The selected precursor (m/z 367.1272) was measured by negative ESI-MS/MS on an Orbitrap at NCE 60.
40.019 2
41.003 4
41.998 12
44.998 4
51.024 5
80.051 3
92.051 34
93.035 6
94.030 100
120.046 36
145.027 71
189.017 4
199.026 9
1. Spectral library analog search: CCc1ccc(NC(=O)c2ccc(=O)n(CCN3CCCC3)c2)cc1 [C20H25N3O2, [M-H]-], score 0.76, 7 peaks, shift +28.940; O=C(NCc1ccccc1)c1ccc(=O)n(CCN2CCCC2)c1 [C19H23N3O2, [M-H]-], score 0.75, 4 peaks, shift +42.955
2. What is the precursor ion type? [M-H]-
3. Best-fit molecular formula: C18H19F3N2O3
4. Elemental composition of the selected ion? C18H18F3N2O3-
5. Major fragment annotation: 199.026 C9H4F3NO-; 145.027 C7H4F3-; 120.046 C7H6NO-; 94.030 C5H4NO-; 93.035 C6H5O-; 92.051 C6H6N-; 41.998 CNO-; 41.003 C2HO-
6. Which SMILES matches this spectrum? COCCn1cc(C(=O)NC(C)c2cccc(C(F)(F)F)c2)ccc1=O
